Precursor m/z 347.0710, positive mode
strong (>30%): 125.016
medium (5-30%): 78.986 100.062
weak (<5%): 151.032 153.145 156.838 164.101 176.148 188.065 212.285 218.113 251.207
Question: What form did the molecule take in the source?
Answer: [M+H]+
Question: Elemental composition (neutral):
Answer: C16H12ClFN4O2
Question: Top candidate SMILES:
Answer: NC(=O)c1cc(NCc2noc(-c3cccc(Cl)c3)n2)ccc1F
Question: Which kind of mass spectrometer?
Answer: Bruker timsTOF Pro 2
Question: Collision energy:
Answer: 20/40/60 eV combined
Question: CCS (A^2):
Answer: 203.3
